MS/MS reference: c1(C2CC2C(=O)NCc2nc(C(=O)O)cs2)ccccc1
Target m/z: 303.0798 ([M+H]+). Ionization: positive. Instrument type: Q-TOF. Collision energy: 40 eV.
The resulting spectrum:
145.0657 [20] <C10H9O+>
127.0547 [100] <C10H7+>
117.0707 [48] <C9H9+>
115.0546 [17] <C9H7+>
91.0544 [8] <C7H7+>
Ion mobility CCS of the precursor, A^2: 173.6
